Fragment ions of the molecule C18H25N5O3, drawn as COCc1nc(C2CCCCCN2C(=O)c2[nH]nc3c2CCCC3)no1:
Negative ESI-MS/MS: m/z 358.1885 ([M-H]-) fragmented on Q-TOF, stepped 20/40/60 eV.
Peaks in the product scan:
Weak (0-5%): m/z 269.1406, 210.1247 [C10H16N3O2-]
Medium (5-30%): m/z 88.0403, 121.0771 [C7H9N2-], 286.1675 [C15H20N5O-], 164.0829 [C8H10N3O-]
Strong (30-100%): m/z 113.0358 [C4H5N2O2-], 358.1892 [C18H24N5O3-], 259.1567
Ion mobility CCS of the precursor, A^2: 192.0
